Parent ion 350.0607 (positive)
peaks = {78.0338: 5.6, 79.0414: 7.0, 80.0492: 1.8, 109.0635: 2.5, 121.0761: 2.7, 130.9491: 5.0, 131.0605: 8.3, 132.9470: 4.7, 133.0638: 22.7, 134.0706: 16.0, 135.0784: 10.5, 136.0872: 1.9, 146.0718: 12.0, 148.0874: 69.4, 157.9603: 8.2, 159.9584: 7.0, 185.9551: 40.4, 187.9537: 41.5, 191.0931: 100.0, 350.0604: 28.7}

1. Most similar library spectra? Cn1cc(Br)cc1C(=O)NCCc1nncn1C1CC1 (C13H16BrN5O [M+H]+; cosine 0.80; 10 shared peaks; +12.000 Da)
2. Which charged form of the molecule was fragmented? [M+H]+
3. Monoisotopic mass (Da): 349.0538
4. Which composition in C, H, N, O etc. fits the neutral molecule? C14H16BrN5O
5. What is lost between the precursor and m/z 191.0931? C5H6BrN
6. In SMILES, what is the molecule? c1cc(C2CCCN2C(=O)c2cc(Br)cn2C)nnc1N
7. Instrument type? Bruker timsTOF Pro 2
8. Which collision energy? stepped 20/40/60 eV
9. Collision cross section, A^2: 173.9
